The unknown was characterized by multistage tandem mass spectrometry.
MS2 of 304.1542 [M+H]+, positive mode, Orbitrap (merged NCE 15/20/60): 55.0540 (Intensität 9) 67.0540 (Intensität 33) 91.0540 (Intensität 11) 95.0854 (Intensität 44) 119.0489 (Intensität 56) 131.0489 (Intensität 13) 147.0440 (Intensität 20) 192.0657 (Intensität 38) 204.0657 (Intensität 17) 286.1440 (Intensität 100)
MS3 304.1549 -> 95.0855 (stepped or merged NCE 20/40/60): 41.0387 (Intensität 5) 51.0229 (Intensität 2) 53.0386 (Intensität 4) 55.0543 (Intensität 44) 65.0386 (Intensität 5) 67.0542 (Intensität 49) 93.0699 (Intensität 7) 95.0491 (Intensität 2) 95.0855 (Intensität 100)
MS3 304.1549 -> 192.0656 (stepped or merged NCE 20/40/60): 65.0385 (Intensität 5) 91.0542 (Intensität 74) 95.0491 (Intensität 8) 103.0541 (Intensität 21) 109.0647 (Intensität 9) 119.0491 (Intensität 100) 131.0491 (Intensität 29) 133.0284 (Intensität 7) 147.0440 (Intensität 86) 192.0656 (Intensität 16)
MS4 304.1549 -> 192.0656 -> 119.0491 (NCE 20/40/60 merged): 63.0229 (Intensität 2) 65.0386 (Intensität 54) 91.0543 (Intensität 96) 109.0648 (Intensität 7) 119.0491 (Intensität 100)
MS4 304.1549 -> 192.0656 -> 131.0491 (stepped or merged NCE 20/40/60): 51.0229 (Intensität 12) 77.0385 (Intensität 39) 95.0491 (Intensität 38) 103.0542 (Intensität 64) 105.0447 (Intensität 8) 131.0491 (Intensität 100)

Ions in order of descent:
C17H22NO4+ -(C10H11NO4)-> C7H11+
C17H22NO4+ -(C7H12O)-> C10H10NO3+ -(C2H3NO2)-> C8H7O+
C17H22NO4+ -(C7H12O)-> C10H10NO3+ -(CH3NO2)-> C9H7O+
{"formula": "C17H21NO4", "smiles": "O=C1OC(C(=O)NCC2(O)CCCCC2)Cc2ccccc21"}
